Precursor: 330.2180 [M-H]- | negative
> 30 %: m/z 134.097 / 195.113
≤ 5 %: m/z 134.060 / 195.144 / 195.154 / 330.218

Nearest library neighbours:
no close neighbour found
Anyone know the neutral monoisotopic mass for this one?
331.2260
Suggest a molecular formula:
C19H29N3O2
Parent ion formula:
C19H28N3O2-
Key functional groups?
amide, tertiary amine, benzene ring, pyrrolidine
Connectivity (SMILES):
C(CC(=O)NCCN1CCCC1)C(=O)Nc1ccc(C(C)C)cc1
Instrument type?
Orbitrap ID-X
Energy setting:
NCE 15%
